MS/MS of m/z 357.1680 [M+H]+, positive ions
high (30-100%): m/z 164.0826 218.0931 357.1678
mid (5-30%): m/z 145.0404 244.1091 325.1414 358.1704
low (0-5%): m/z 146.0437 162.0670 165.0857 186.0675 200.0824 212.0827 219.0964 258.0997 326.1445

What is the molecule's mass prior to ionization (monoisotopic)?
356.1597
Molecular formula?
C17H20N6O3
Moieties:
amide; methoxy; pyridine; pyrrolidine; imidazole
Elucidated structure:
CCn1c(C2CC(OC)CN2C(=O)c2cn3ccccc3n2)n[nH]c1=O
Which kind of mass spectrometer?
Bruker timsTOF Pro 2
Which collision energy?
20 eV
